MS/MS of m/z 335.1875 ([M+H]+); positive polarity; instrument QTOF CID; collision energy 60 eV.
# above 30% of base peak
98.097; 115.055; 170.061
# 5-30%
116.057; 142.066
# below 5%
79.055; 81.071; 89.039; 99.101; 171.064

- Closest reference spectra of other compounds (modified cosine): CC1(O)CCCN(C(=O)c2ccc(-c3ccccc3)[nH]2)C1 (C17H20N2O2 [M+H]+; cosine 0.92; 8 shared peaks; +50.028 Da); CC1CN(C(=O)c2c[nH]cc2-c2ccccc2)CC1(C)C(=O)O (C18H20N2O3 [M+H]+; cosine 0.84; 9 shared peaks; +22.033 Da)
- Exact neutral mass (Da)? 334.1794
- Which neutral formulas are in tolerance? C20H22N4O (+2.6 ppm), C10H20F2N10O (+3.8 ppm), C13H27N4O4P (+9.7 ppm); 31 CHNOPSFCl formulas within 10 ppm
- Predicted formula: C20H22N4O
- Peak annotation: 170.061 C11H8NO+; 142.066 C10H8N+; 98.097 C6H12N+
- DBE: 12
- SMILES: O=C(c1ccc(-c2ccccc2)[nH]1)N1CCC(Cn2cccn2)CC1
